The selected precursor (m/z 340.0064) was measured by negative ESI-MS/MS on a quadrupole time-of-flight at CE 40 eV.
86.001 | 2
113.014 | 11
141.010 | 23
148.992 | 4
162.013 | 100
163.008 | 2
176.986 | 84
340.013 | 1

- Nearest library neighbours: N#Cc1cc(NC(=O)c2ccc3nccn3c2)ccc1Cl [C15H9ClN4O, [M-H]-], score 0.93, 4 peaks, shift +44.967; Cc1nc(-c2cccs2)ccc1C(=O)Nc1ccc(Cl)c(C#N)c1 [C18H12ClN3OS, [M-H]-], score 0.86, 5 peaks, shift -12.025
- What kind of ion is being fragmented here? [M-H]-
- Neutral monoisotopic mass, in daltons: 341.0138
- MolecularFormula: C15H8ClN5OS
- Precursor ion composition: C15H7ClN5OS-
- Top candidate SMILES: Clc1cc(NC(=O)c2cnc(-c3ncccn3)s2)ccc1C#N
- Compound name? N-(3-chloro-4-cyanophenyl)-2-(pyrimidin-2-yl)-1,3-thiazole-5-carboxamide
